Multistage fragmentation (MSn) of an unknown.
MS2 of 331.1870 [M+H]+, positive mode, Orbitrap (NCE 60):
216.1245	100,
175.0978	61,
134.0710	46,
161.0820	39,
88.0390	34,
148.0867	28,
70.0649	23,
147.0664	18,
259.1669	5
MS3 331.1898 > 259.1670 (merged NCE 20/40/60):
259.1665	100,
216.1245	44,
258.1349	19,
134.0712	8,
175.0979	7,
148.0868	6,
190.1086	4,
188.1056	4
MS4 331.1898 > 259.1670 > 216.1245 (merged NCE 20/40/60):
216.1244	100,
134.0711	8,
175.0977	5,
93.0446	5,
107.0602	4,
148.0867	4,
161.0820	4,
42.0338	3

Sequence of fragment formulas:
C16H23N6O2+ -(C3H4O2)-> C13H19N6+ -(C2H5N)-> C11H14N5+
1. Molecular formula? C16H22N6O2
2. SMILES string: c1(C)cc(C)nn1-c1nccnc1N1CCN(C(=O)OCC)CC1
